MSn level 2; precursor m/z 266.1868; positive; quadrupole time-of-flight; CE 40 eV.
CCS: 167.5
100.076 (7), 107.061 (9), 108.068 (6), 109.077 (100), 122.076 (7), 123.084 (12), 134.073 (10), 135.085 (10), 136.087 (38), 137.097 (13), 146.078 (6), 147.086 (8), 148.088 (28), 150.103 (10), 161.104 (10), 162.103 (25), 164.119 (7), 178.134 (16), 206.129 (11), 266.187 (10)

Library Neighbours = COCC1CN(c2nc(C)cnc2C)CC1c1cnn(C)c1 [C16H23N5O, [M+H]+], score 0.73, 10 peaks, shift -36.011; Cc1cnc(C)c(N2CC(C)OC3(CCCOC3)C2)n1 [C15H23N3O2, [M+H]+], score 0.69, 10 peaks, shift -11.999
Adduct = [M+H]+
Formula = C14H23N3O2
Precursor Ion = C14H24N3O2+
Fragments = 148.088 C8H10N3+, 136.087 C7H10N3+, 109.077 C6H9N2+
Smiles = COCC1CN(c2nc(C)cnc2C)CC(C)(C)O1
